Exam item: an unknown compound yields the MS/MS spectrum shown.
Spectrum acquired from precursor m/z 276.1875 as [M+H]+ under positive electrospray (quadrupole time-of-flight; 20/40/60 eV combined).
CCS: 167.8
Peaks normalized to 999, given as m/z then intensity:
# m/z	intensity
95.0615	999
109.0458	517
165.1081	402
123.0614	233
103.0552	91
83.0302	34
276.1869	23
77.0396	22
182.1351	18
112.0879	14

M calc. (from [M+H]+): 276.1875 - 1.0073 = 275.1802 Da
6 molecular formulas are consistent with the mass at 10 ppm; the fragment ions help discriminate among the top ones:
C16H22FN3 +1.6 ppm, 100%
C8H21N9O2 -5.8 ppm, 61%
C11H25N5OS +8.1 ppm, 61%
m/z 109.0458 fits C16H22FN3 (as C7H6F+) and rules out C8H21N9O2.
The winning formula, C16H22FN3, shows a +1.6 ppm deviation and RDBE 7.
Breaking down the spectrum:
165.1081 C11H14F+, loss of C5H9N3
123.0614 C8H8F+, loss of C8H15N3
109.0458 C7H6F+, loss of C9H17N3; fluorobenzyl
95.0615 C5H7N2+, loss of C11H16FN
The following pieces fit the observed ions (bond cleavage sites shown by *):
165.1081 *C(c1ccc(F)cc1)C(C)(C)C
109.0458 *C(*)c1ccc(F)cc1
95.0615 *Cc1c[nH]nc1C
So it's Cc1n[nH]cc1CNC(c1ccc(F)cc1)C(C)(C)C, which fits C16H22FN3.
